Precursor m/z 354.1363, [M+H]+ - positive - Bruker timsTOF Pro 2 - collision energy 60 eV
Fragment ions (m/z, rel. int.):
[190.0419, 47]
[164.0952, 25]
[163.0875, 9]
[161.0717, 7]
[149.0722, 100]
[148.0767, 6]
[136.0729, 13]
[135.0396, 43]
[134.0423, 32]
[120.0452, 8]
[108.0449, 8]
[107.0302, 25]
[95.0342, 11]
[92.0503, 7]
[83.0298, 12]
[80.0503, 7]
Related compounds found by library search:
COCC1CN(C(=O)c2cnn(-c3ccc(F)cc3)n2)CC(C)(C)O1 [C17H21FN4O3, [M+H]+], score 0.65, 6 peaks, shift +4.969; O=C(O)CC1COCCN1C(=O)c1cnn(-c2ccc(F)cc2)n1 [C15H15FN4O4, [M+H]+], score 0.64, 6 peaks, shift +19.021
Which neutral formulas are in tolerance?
C18H16FN5O2 (+0.6 ppm), C21H15N5O (+3.9 ppm), C9H19F4N5O5 (-9.1 ppm); 67 CHNOPSFCl formulas within 10 ppm
Best-fit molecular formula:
C18H16FN5O2
Give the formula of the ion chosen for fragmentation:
C18H17FN5O2+
For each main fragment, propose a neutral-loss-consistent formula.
190.0419 C9H5FN3O+, 108.0449 C6H6NO+, 95.0342 C3H3N4+
Translate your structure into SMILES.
CN1CCOc2ccc(NC(=O)c3cnn(-c4ccc(F)cc4)n3)cc21
